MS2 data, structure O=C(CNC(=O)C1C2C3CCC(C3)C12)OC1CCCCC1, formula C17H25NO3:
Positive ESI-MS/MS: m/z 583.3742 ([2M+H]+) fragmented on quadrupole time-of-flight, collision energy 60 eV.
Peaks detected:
LARGE, over 30%	135.0806
MEDIUM, 5 to 30%	79.0562, 107.0866, 210.1115
SMALL, up to 5%	108.0904, 136.0884
